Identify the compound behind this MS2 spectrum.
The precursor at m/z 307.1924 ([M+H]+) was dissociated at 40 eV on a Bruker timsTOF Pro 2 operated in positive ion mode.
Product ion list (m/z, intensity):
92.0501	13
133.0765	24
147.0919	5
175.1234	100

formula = C19H22N4
smiles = c1cccc2nc(C3CCCCN3Cc3ccncc3)n(C)c12
name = 1-methyl-2-{1-[(pyridin-4-yl)methyl]piperidin-2-yl}-1H-1,3-benzodiazole
